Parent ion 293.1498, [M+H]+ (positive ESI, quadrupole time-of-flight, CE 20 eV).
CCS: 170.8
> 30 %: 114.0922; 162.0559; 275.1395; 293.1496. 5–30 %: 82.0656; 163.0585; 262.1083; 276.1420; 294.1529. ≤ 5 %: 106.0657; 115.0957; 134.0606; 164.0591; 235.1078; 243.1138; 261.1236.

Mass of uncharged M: 292.1423
Which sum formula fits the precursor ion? C15H21N2O4+
Note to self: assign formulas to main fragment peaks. 275.1395 C15H19N2O3+, 262.1083 C14H16NO4+, 162.0559 C9H8NO2+, 114.0922 C6H12NO+, 82.0656 C5H8N+
Formula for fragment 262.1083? C14H16NO4+
Losses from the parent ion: H2O (water) to 275.1395; CH5N (methylamine) to 262.1083
MolecularFormula: C15H20N2O4
What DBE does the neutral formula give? 7
Which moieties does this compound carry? amide, alcohol, methoxy, benzene ring, pyrrolidine
Q: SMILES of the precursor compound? CNC(=O)c1cccc(C(=O)N2CC(OC)CC2CO)c1
